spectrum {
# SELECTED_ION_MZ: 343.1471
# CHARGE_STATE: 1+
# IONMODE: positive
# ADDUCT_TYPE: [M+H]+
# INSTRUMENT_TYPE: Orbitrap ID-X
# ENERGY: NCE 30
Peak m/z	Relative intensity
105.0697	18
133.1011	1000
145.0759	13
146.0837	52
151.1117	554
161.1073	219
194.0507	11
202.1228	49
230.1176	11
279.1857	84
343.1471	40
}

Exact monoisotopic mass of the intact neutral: 342.1402
Precursor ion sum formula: C19H23N2O2S+
Product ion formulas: 146.0837 C9H10N2+; 133.1011 C10H13+
Which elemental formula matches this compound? C19H22N2O2S
What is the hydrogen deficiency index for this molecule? 10
Which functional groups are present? benzene ring, imidazole
Identify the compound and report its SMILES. Cc1cc2ncn(S(=O)(=O)c3c(C)c(C)cc(C)c3C)c2cc1C
